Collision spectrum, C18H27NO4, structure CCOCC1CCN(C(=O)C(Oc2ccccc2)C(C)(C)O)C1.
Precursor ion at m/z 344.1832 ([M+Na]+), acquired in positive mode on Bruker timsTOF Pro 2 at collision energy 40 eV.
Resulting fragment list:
mz <- c(115.053, 140.072, 150.075, 152.106, 153.091, 157.076, 174.094, 179.096, 185.098, 188.105, 190.121, 204.099, 233.142, 234.147, 344.182)
rel <- c(68, 121, 113, 179, 62, 40, 78, 148, 59, 198, 62, 115, 33, 999, 178)
CCS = 182.8
